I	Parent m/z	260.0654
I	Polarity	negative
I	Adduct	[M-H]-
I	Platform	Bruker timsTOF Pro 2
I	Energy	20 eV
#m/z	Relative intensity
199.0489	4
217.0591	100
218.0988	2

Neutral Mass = 261.0725
Formula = C10H10F3N3O2
Precursor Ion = C10H9F3N3O2-
Fragments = 217.0591 C9H8F3N2O-, 199.0489 C9H6F3N2-
Smiles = NC(=O)NC(=O)CNc1cccc(C(F)(F)F)c1
